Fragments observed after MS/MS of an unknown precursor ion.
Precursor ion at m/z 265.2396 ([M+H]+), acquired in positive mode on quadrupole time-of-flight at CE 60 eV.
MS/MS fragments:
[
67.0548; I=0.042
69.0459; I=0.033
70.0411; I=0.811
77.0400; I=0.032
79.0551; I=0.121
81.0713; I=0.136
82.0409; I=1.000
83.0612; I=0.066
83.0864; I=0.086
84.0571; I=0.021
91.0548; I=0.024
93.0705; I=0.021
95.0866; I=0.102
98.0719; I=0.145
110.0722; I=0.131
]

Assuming [M+H]+, what neutral mass results? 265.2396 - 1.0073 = 264.2323 Da.
2 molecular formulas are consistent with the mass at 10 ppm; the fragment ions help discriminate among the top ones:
C12H29FN4O -0.8 ppm, 47%
C15H28N4 +3.5 ppm, 100%
With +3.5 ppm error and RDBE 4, C15H28N4 fits the fragments better than the alternatives.
Consistent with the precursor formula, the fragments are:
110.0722 C5H8N3+, loss of C10H21N
98.0719 C4H8N3+, loss of C11H21N
82.0409 C3H4N3+, loss of C12H25N
81.0713 C6H9+, loss of C9H20N4
70.0411 C2H4N3+, loss of C13H25N
Substructure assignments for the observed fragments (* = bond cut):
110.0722 *Cc1cnnn1CC
98.0719 *c1cnnn1CC
81.0713 *C1CCC(*)CC1
70.0411 *c1cnnn1*
Best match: CCn1nncc1CNCC1CCC(C(C)C)CC1 [C15H28N4]
